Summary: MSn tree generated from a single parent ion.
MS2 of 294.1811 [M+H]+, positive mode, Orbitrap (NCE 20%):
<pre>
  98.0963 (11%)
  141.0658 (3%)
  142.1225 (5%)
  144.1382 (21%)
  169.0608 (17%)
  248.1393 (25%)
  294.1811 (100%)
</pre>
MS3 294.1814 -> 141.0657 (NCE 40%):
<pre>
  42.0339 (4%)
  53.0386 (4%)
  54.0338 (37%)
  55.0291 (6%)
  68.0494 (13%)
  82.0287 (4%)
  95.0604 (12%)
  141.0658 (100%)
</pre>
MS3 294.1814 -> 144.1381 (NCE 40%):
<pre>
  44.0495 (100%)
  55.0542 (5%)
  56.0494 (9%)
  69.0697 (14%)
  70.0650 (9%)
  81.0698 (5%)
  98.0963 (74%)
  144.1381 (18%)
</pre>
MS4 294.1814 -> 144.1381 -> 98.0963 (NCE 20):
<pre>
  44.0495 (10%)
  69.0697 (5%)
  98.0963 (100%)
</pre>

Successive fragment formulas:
C15H24N3O3+ -(C7H6N2O2)-> C8H18NO+ -(C2H6O)-> C6H12N+
{"formula": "C15H23N3O3", "smiles": "CCOCC1CCCN(C(=O)c2nc(C)c(C)[nH]c2=O)C1", "name": "3-[3-(ethoxymethyl)piperidine-1-carbonyl]-5,6-dimethyl-1,2-dihydropyrazin-2-one"}
